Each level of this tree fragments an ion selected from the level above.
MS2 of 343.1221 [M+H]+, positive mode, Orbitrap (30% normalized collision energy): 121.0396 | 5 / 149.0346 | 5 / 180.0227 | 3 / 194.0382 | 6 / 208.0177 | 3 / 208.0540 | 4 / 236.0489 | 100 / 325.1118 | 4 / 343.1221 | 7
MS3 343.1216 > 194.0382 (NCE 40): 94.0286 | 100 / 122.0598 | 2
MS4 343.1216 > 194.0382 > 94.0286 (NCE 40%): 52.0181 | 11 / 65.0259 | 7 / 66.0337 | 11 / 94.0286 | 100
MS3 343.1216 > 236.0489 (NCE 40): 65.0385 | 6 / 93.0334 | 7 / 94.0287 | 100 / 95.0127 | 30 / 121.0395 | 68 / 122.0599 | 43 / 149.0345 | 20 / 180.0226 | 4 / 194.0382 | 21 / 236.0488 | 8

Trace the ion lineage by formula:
C17H19N4O2S+ -(C9H11NO)-> C8H8N3OS+
C17H19N4O2S+ -(C7H9N)-> C10H10N3O2S+
{"formula": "C17H18N4O2S", "smiles": "CCn1c(SCC(=O)Nc2ccccc2C)nnc1-c1ccco1"}
